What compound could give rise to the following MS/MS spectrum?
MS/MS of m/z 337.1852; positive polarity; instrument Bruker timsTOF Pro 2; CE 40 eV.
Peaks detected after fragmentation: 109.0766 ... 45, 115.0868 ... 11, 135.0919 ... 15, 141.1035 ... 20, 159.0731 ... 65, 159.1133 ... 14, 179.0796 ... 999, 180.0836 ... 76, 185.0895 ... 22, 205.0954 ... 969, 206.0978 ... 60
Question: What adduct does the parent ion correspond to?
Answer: [M+H]+
Question: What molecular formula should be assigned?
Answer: C14H23F3N4O2
Question: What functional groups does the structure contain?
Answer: alcohol; urea; pyrazole; trifluoromethyl
Question: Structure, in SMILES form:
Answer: Cc1nn(CC(F)(F)F)c(C)c1C(C)NC(=O)NCC(C)(C)O
